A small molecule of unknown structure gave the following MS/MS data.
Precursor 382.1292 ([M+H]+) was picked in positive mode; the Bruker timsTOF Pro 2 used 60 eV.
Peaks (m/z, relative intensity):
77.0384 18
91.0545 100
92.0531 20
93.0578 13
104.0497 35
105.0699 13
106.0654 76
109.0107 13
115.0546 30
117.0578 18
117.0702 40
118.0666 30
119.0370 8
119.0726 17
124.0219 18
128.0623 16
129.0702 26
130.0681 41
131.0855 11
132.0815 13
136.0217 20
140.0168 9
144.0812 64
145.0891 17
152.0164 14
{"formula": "C19H21F2NO3S", "groups": "alcohol; aniline nitrogen; benzene ring; piperidine", "smiles": "O=S(=O)(c1ccccc1N1CCC(c2ccccc2)C(CO)C1)C(F)F", "name": "[(3R,4R)-1-(2-difluoromethanesulfonylphenyl)-4-phenylpiperidin-3-yl]methanol"}
